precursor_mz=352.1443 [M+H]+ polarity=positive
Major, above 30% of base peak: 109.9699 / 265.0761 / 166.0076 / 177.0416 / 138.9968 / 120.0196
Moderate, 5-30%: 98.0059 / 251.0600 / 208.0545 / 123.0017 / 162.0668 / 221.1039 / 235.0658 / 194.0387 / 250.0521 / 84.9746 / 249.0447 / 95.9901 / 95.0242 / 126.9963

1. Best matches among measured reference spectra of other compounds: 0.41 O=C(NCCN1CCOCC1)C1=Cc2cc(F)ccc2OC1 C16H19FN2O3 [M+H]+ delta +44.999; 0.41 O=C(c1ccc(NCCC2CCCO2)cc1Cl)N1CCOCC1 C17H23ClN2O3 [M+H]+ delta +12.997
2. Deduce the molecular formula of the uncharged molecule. C15H21N5O3S
3. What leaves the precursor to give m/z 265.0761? C4H9NO
4. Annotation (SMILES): CCCn1c(=O)n(C)c(=O)c2c(SCC(N)=O)nc(C(C)C)nc21
5. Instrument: Bruker timsTOF Pro 2
6. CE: 60 eV
7. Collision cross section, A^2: 180.6
